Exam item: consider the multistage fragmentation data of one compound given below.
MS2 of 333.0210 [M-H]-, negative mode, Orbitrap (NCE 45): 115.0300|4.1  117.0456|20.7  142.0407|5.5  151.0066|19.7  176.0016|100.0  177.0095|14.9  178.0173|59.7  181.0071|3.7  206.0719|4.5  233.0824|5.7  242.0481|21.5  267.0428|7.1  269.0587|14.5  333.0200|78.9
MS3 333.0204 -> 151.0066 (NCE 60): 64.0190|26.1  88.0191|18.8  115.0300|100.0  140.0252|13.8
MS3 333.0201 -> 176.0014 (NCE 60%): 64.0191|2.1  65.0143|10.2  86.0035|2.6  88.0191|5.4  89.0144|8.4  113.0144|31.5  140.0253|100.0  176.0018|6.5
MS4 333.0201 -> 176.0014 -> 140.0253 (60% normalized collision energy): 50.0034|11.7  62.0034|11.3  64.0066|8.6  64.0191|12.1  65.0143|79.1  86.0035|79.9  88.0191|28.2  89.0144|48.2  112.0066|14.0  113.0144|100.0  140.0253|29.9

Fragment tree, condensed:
C14H10ClN4O2S- -(C6H7NO2S)-> C8H3ClN3- -(ClH)-> C8H2N3-
Question: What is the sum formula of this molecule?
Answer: C14H11ClN4O2S
Question: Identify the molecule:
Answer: Chlorsulfaquinoxaline
Question: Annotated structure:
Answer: Nc1ccc(S(=O)(=O)Nc2cnc3c(Cl)cccc3n2)cc1
